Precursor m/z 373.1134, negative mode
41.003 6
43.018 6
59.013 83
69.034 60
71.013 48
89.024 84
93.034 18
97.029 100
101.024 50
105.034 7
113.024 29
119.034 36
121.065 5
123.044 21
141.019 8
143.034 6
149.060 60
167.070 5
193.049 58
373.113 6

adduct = [M-H]-
formula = C16H22O10
fragments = 193.049 C10H9O4-; 149.060 C9H9O2-; 101.024 C4H5O3-; 97.029 C5H5O2-; 89.024 C3H5O3-; 71.013 C3H3O2-; 69.034 C4H5O-; 59.013 C2H3O2-
neutral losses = C6H12O6 (a hexose) to 193.049
np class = Terpenoids > Monoterpenoids > Secoiridoid monoterpenoids
smiles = C=CC1C(OC2OC(CO)C(O)C(O)C2O)OC=C2C(=O)OC(O)CC21
name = Secologanic acid
main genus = Sinoadina
instrument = Orbitrap ID-X
collision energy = NCE 30%
